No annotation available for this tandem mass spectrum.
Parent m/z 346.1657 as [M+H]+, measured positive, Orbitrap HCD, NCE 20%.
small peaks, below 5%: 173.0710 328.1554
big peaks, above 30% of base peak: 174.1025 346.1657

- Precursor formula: C20H20N5O+
- Suggest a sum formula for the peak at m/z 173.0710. C10H9N2O+
- Fragment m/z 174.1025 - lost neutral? C10H8N2O
- Top-ranked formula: C20H19N5O
- From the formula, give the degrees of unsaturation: 14
- Substructures: amide, benzene ring, pyridine, imidazole
- Top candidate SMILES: CCn1c(CCNC(=O)c2ccc3ccccc3n2)nc2cccnc21
